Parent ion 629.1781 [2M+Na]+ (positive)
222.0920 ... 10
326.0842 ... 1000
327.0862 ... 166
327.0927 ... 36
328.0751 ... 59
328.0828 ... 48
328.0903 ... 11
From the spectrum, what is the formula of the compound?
C13H18FNO4S
What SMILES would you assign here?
COc1ccc(F)cc1C(C)NC(=O)C(C)S(C)(=O)=O
Instrument:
Bruker timsTOF Pro 2
Energy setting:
40 eV
CCS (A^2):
234.2
